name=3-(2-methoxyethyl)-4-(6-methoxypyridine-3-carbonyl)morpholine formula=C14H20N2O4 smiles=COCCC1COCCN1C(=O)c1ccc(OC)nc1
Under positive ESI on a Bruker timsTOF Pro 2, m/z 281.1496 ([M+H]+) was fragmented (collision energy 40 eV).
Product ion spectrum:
80.0496 43 C5H6N+
93.0216 24 C5H3NO+
95.0135 148 C5H3O2+
108.0452 162 C6H6NO+
136.0404 999 C7H6NO2+
138.0562 33 C7H8NO2+
